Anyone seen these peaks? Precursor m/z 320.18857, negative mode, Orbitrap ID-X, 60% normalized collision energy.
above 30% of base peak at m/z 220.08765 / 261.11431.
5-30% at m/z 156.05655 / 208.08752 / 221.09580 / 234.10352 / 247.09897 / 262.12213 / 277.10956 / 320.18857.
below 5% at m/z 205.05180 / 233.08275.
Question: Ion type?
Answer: [M-H]-
Question: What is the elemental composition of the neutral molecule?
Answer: C19H23N5
Question: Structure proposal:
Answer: c12nc3ccccc3n1c(NCCN(C)C)cc(C(C)C)c2C#N
